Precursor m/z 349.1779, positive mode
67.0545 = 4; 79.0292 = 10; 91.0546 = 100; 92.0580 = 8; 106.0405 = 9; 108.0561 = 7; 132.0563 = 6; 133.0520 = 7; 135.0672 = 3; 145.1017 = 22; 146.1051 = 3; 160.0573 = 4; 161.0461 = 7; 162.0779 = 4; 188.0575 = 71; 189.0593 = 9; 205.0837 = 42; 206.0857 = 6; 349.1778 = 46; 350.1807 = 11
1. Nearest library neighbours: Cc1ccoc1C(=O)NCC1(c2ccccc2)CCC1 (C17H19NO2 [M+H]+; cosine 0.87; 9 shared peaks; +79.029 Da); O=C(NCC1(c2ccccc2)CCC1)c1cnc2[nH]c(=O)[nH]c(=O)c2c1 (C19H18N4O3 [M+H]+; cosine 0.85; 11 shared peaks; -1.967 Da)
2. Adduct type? [M+H]+
3. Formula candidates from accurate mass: C19H20N6O (+2.2 ppm), C24H22F2 (+4.8 ppm), C16H30ClN2O2P (-7.8 ppm); 54 CHNOPSFCl formulas within 10 ppm
4. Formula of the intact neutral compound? C19H20N6O
5. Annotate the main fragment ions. 205.0837 C8H9N6O+; 188.0575 C8H6N5O+; 91.0546 C7H7+
6. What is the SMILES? O=C(Nc1cnn(-c2ncccn2)c1)NC(c1ccccc1)C1CCC1
7. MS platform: Bruker timsTOF Pro 2
8. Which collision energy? stepped 20/40/60 eV
9. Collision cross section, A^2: 188.5
